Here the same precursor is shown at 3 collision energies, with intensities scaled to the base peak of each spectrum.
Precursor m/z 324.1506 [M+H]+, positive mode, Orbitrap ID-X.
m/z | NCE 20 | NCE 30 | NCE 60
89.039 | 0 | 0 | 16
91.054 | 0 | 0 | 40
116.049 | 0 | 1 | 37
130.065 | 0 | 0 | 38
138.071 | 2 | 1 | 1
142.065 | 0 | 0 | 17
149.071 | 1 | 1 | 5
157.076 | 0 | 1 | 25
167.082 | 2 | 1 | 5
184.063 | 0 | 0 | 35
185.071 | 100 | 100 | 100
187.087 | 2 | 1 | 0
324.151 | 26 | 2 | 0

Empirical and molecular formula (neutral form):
C19H18FN3O
Deduced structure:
Fc1ccccc1CCNCc1cccc(Oc2ncccn2)c1
